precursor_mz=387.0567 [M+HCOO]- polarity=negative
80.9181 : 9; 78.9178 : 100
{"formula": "C14H19BrN2O3", "diagnostic_ions": "78.9178 = bromide", "rdbe": "6", "smiles": "Cc1ccc(OC(C)C(=O)NCCCC(N)=O)c(Br)c1", "instrument": "Bruker timsTOF Pro 2", "collision_energy": "20/40/60 eV combined", "ccs": "182.7"}
